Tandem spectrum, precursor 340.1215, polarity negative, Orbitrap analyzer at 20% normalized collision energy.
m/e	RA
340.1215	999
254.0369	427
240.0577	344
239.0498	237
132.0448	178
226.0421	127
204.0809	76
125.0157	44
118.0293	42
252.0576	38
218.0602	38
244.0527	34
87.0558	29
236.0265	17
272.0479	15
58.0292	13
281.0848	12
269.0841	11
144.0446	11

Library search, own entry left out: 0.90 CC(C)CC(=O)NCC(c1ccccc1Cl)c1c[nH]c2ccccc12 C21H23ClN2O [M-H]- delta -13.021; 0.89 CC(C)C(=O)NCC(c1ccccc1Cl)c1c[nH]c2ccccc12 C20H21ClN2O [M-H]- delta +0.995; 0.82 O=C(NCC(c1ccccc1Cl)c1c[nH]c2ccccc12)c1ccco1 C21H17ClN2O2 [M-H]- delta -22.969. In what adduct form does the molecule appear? [M-H]-. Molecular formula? C19H20ClN3O. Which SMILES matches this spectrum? NC(=O)CCNCC(c1ccccc1Cl)c1c[nH]c2ccccc12.
